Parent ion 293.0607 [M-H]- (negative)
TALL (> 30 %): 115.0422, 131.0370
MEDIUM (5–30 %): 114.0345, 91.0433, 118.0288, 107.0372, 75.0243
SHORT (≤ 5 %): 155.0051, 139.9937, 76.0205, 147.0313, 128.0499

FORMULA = C13H14N2O4S
FRAGMENTS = 155.0051 C6H5NO2S-; 118.0288 C7H4NO-; 91.0433 C6H5N-; 75.0243 C6H3-
SMILES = CCS(=O)(=O)c1ccc(NC(=O)c2cc(C)no2)cc1
INSTRUMENT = Bruker timsTOF Pro 2
COLLISION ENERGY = 60 eV
CCS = 169.3
